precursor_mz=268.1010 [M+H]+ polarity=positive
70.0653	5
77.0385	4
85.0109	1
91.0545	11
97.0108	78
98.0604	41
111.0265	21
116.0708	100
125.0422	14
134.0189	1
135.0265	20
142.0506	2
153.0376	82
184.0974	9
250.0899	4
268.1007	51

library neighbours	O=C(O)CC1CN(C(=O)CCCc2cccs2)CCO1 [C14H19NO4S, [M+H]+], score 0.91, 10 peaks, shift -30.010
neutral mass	267.0929
formula	C13H17NO3S
fragments	184.0974 C9H14NO3+, 153.0376 C8H9OS+, 135.0265 C8H7S+, 125.0422 C7H9S+, 116.0708 C5H10NO2+, 111.0265 C6H7S+, 98.0604 C5H8NO+, 97.0108 C5H5S+
diagnostic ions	70.0653 = pyrrolinium (proline/pyrrolidine immonium)
smiles	O=C(O)C1CCN(C(=O)CCCc2cccs2)C1
instrument	Bruker timsTOF Pro 2
collision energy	20/40/60 eV combined
ccs	157.5
